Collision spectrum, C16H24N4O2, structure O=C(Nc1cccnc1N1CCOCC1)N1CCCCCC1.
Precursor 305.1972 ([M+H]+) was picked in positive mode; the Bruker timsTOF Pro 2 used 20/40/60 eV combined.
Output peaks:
83.0856 30 C6H11+
91.0294 32 C5H3N2+
93.0449 27 C5H5N2+
98.0968 40 C6H12N+
100.1123 157 C6H14N+
119.0243 33 C6H3N2O+
120.0559 212 C6H6N3+
126.0917 109 C7H12NO+
134.0720 77 C7H8N3+
136.0509 60 C6H6N3O+
162.0667 341 C8H8N3O+
206.0928 999 C10H12N3O2+
305.1974 246 C16H25N4O2+
CCS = 172.7
